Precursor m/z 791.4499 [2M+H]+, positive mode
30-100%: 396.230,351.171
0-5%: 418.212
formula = C23H29N3O3
fragments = 396.230 C23H30N3O3+, 351.171 C21H23N2O3+
smiles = CN(C)Cc1ccc(CNC(=O)N2CCCC2c2cccc3c2OCCO3)cc1
instrument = Bruker timsTOF Pro 2
collision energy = 40 eV
ccs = 279.1
